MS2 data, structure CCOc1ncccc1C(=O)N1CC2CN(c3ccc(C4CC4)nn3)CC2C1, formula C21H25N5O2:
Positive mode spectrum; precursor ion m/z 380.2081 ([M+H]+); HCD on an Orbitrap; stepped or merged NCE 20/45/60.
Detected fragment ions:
```
(80.049,2) <C5H6N+>,
(112.039,4),
(121.076,4) <C7H9N2+>,
(122.024,32) <C6H4NO2+>,
(122.060,5) <C7H8NO+>,
(124.039,2) <C6H6NO2+>,
(140.034,18),
(150.055,34) <C8H8NO2+>,
(168.066,2),
(231.161,54) <C13H19N4+>,
(259.192,11),
(352.176,14) <C19H22N5O2+>,
(380.208,100) <C21H26N5O2+>
```
